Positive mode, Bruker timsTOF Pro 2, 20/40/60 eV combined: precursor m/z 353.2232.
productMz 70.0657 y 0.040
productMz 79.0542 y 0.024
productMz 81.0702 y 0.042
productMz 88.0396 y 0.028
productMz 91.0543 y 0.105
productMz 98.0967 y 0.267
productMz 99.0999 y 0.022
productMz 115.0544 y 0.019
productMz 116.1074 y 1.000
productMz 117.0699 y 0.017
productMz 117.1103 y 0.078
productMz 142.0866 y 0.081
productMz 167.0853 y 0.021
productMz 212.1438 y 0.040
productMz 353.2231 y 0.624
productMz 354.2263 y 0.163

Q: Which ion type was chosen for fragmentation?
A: [M+H]+
Q: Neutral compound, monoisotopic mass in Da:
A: 352.2151
Q: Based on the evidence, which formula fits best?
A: C22H28N2O2
Q: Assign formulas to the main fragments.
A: 212.1438 C15H18N+, 142.0866 C7H12NO2+, 116.1074 C6H14NO+, 98.0967 C6H12N+, 91.0543 C7H7+, 81.0702 C6H9+, 70.0657 C4H8N+
Q: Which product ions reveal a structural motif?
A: 91.0543 = benzyl/tropylium
Q: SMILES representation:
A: O=C(NCCC(c1ccccc1)c1ccccc1)N1CCCC(CO)C1
